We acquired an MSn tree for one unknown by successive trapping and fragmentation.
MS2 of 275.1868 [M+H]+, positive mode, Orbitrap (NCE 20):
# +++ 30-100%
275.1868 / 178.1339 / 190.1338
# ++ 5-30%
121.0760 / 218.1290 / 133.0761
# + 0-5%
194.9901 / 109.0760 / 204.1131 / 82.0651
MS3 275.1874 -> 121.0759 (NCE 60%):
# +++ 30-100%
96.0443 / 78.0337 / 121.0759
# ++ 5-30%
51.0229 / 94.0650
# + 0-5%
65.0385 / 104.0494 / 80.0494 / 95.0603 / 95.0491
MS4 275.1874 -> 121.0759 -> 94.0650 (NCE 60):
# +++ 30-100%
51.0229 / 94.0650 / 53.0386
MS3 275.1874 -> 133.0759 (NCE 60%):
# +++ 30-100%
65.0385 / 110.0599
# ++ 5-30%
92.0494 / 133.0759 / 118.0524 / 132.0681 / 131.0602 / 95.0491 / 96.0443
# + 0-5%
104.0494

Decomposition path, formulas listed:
C15H23N4O+ -(C8H14N2O)-> C7H9N2+ -(CHN)-> C6H8N+
C15H23N4O+ -(C7H14N2O)-> C8H9N2+
Question: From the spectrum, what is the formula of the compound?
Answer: C15H22N4O
Question: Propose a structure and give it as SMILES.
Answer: CN1CCN(c2ncccc2CNC(=O)C2CC2)CC1
